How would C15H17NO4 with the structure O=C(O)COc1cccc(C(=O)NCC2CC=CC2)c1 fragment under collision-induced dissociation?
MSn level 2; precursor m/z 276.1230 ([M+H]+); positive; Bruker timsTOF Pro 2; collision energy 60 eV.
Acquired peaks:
strong (>30%): 77.0390 79.0548 92.0259 109.0290
medium (5-30%): 65.0392 75.0236 81.0339 81.0708 105.0333 107.0130 121.0291 151.0385
